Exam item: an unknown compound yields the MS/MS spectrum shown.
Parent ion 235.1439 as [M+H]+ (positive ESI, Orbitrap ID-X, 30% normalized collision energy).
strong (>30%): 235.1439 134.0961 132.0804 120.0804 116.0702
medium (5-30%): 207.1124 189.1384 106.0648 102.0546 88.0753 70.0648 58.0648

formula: C13H18N2O2
smiles: O=C(O)CN1CCCN(c2ccccc2)CC1
